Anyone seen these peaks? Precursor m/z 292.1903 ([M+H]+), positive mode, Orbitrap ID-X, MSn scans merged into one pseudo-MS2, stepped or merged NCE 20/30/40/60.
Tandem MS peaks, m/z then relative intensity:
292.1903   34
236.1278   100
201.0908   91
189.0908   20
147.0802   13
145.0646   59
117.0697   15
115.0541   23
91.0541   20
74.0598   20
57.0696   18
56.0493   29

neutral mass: 291.1834
precursor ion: C17H26NO3+
fragments: 236.1278 C13H18NO3+; 201.0908 C13H13O2+; 189.0908 C12H13O2+; 145.0646 C10H9O+; 115.0541 C9H7+; 91.0541 C7H7+; 74.0598 C3H8NO+; 56.0493 C3H6N+
neutral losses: C4H8 (butene) to 236.1278
diagnostic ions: 91.0541 = benzyl/tropylium, 57.0696 = butyl cation
formula: C17H25NO3
rdbe: 6
class: Benzenoids > Tetralins
groups: ketone, alcohol, secondary amine, benzene ring
smiles: CC(C)(C)NCC(O)COc1cccc2c1CCCC2=O
name: Levobunolol
